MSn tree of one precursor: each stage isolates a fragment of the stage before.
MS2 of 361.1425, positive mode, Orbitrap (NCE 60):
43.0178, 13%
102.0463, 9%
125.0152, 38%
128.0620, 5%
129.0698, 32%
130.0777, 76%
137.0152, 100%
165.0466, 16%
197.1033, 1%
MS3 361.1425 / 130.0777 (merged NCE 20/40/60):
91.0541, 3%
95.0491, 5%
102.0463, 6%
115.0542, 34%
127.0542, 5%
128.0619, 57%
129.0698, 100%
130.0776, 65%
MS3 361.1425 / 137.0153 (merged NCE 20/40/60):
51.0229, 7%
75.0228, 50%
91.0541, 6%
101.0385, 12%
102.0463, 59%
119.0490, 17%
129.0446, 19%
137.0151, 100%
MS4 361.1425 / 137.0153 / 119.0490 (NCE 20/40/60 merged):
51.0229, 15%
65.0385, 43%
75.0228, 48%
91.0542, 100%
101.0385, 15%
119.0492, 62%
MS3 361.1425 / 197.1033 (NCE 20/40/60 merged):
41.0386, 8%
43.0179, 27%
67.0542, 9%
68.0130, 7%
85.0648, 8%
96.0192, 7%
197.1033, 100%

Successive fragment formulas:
C18H22ClN4O2+, minus C8H12ClN4O2 gives C10H10+
C18H22ClN4O2+, minus C10H16N4O2 gives C8H6Cl+
C18H22ClN4O2+, minus C10H9Cl gives C8H13N4O2+
ADDUCT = [M+H]+
FORMULA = C18H21ClN4O2
SMILES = CC1(Cn2cc(C(=O)NC3(c4ccc(Cl)cc4)CCC3)nn2)COC1
